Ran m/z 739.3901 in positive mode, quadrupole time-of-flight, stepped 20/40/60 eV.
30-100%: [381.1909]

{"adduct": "[2M+Na]+", "formula": "C19H26N4O3"}
